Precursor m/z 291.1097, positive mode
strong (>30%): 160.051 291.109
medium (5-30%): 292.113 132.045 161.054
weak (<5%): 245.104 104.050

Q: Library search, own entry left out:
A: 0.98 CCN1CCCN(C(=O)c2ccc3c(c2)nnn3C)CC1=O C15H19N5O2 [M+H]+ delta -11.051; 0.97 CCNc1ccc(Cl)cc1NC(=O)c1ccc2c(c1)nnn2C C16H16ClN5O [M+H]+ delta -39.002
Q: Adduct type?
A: [M+H]+
Q: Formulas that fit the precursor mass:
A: C10H21ClF2N2OS (-2.4 ppm), C13H14N4O4 (+3.2 ppm), C8H15ClN8O2 (+6.1 ppm), C10H20F2O5S (+8.5 ppm); 37 CHNOPSFCl formulas within 10 ppm
Q: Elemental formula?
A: C13H14N4O4
Q: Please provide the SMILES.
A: Cn1nnc2cc(C(=O)N3CCOC(C(=O)O)C3)ccc21
Q: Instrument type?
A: Bruker timsTOF Pro 2
Q: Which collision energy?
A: 20 eV
Q: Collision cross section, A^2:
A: 166.2
